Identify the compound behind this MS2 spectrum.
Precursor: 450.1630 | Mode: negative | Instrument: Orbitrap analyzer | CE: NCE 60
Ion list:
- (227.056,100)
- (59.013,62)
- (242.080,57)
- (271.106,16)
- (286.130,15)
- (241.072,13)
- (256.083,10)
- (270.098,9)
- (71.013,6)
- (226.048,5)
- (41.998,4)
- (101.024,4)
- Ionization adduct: [M+HCOO]-
- Molecular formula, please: C18H23N5O6
- What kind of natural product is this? Alkaloids; Pseudoalkaloids
- Molecular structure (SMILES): Cc1cc2nc3c(=O)[nH]c(=O)nc-3n(CC(O)C(O)C(O)CO)c2cc1N(C)C
- Molecule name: Roseoflavin
